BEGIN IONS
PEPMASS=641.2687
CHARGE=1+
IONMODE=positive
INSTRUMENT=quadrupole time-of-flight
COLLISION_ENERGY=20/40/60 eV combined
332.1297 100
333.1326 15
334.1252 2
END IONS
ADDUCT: [2M+Na]+
NEUTRAL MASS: 309.1399
FORMULA: C16H23NO3S
PRECURSOR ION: C32H46N2NaO6S2+
